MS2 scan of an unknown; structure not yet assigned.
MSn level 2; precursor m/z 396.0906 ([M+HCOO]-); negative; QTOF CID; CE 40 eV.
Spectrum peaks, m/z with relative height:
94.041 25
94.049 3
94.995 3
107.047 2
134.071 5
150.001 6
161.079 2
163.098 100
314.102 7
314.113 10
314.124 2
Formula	C15H18ClN5OS
Smiles	O=C(NCCc1ccc(Cl)s1)N1CCN(c2cnccn2)CC1
